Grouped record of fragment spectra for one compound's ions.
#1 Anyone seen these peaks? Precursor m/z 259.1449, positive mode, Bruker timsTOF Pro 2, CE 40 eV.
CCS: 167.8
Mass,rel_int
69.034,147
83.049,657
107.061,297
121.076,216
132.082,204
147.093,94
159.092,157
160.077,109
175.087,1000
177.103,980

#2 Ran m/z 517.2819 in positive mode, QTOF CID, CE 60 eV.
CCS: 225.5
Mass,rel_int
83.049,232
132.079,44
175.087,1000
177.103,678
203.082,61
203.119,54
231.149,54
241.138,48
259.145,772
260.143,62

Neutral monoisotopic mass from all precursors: 258.1376 from 259.1449 as [M+H]+; 258.1373 from 517.2819 as [2M+H]+.
{"formula": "C15H18N2O2", "fragments": "from the [2M+H]+ precursor, 259.145 C15H19N2O2+; 203.082 C11H11N2O2+; 177.103 C10H13N2O+; 175.087 C10H11N2O+; 83.049 C5H7O+", "smiles": "CC1CC1C(=O)Nc1ccc(N2CCCC2=O)cc1", "name": "2-methyl-N-[4-(2-oxopyrrolidin-1-yl)phenyl]cyclopropane-1-carboxamide"}
